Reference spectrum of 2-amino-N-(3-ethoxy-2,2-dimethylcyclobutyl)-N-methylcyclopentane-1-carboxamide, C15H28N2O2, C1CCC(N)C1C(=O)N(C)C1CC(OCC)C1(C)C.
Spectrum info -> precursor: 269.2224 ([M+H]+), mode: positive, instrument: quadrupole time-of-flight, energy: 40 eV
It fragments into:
>30%	81.0704 [C6H9+] / 84.0815 [C5H10N+] / 112.0763 [C6H10NO+] / 112.1131 [C7H14N+]
5-30%	79.0549 [C6H7+] / 95.0498 [C6H7O+] / 127.1129 [C8H15O+] / 158.1553 [C9H20NO+]
CCS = 168.8
